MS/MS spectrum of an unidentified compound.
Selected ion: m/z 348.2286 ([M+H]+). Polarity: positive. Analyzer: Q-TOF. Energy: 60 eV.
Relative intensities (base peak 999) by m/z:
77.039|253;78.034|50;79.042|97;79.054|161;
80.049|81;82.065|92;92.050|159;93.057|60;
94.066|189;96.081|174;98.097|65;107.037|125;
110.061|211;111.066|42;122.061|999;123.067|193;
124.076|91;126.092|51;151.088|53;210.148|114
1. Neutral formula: C19H29N3O3
2. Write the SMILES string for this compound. COc1cccc(CN2CCC(C(=O)N3CC(C)OC(C)C3)CC2)n1
3. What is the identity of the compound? 4-{1-[(6-methoxypyridin-2-yl)methyl]piperidine-4-carbonyl}-2,6-dimethylmorpholine
